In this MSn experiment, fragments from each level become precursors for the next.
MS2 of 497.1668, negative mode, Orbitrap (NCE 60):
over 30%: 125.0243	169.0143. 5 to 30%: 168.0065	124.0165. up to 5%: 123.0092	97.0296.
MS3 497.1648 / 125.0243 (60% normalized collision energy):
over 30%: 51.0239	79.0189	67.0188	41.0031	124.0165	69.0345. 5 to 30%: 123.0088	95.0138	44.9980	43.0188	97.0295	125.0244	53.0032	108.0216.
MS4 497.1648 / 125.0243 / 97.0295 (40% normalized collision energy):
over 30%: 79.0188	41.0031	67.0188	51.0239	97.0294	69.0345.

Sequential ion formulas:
C23H29O12-, minus C17H24O9 gives C6H5O3-, minus CO gives C5H5O2-
Q: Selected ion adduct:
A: [M-H]-
Q: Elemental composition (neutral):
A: C23H30O12
Q: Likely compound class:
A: Phenylpropanoids and polyketides > Tannins > Hydrolyzable tannins
Q: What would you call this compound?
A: cypellocarpin A
Q: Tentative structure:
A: C1CC(C(C)(C)O)CC=C1C(=O)OCC1OC(Oc2cc(C(=O)O)cc(O)c2O)C(O)C(O)C1O
Q: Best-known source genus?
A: Eucalyptus
